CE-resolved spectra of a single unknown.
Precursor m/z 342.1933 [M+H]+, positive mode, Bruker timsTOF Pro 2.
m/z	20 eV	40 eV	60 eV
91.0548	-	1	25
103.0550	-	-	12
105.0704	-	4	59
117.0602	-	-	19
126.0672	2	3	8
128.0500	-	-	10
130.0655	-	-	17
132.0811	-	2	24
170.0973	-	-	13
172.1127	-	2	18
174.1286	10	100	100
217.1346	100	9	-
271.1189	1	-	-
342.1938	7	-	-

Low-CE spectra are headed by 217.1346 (C13H17N2O+); high-CE spectra are headed by 174.1286 (C12H16N+).
1. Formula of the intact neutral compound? C18H23N5O2
2. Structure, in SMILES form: Cn1ccnc(NC(=O)NC(CN2CCCC2)c2ccccc2)c1=O
3. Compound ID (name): 3-(4-methyl-3-oxo-3,4-dihydropyrazin-2-yl)-1-[1-phenyl-2-(pyrrolidin-1-yl)ethyl]urea
